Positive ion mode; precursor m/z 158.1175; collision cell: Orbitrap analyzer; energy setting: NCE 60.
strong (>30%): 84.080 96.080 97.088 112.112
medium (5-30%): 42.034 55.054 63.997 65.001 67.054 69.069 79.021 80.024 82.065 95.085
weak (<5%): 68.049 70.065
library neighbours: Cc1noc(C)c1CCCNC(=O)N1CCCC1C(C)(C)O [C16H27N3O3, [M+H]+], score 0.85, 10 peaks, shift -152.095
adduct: [M+H]+
neutral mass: 157.1103
formula: C8H15NO2
precursor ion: C8H16NO2+
smiles: CC1(C)CCCNC1C(=O)O
